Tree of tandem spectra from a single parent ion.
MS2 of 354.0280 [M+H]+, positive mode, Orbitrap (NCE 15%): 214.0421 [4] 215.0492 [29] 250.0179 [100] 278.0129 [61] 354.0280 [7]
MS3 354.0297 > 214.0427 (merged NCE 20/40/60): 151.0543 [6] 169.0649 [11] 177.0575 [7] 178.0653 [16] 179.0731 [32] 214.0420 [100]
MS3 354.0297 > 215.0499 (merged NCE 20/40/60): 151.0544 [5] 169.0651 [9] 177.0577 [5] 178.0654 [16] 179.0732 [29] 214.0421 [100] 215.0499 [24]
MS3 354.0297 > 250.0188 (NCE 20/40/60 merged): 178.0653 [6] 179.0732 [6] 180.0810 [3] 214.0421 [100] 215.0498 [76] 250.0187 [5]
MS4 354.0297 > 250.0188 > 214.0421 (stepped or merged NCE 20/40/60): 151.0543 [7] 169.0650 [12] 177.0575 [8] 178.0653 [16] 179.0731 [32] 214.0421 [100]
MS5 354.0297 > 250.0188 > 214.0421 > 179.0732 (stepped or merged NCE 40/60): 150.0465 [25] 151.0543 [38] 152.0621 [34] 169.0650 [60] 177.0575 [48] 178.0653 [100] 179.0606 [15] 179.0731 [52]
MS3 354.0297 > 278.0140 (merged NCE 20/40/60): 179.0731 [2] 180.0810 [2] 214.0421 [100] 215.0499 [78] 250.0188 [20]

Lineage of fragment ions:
C16H14Cl2NO4+ -(C3H5ClO4)-> C13H9ClN+
C16H14Cl2NO4+ -(C3H4O4)-> C13H10Cl2N+ -(ClH)-> C13H9ClN+ -(Cl)-> C13H9N+
C16H14Cl2NO4+ -(C2H4O3)-> C14H10Cl2NO+
- Formula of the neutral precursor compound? C16H13Cl2NO4
- Suggested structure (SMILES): O=C(O)COC(=O)Cc1ccccc1Nc1c(Cl)cccc1Cl
- Which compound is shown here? Aceclofenac
